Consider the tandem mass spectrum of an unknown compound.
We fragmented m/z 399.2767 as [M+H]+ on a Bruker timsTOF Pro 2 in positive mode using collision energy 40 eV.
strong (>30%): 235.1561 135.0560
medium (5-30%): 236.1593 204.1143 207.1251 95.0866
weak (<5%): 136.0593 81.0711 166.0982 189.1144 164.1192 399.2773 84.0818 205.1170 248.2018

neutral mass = 398.2682
formula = C23H34N4O2
groups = amide; pyrrolidine; pyrazole
smiles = C1(N(C)C(=O)C2CCC(C3CCC3)CC2)CCN(C(=O)c2cc3n(n2)CCC3)C1
